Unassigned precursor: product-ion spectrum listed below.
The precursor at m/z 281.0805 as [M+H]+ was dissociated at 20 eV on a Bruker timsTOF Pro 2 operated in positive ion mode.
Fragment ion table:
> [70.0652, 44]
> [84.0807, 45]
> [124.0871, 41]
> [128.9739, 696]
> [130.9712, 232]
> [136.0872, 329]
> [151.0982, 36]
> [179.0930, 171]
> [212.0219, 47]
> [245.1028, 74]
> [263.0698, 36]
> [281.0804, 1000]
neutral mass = 280.0727
precursor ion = C12H14ClN4O2+
neutral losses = ClH (hydrogen chloride) to 245.1028
formula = C12H13ClN4O2
rdbe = 8
groups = amide, piperidine, furan, aryl chloride
smiles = O=C(c1ccoc1Cl)N1CCCCC1c1nc[nH]n1
